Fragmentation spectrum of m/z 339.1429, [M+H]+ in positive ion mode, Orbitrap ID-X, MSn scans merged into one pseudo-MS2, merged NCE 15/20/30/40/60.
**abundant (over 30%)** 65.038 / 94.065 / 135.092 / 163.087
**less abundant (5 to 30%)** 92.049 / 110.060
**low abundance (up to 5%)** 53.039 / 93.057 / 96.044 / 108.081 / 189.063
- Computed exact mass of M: 338.1354
- The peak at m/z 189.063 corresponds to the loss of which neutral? C8H10N2O
- What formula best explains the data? C16H17F3N4O
- Ring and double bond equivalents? 9
- Structure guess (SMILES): Cc1cccc(N(C)C(=O)Cn2nc(C(F)(F)F)c3c2CCC3)n1
